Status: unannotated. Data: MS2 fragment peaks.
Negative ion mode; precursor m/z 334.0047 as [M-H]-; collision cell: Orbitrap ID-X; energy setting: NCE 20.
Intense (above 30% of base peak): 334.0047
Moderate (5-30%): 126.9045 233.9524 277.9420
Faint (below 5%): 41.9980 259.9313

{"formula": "C10H14IN3O2", "smiles": "CC(C)(C)OC(=O)N1Cc2[nH]nc(I)c2C1"}
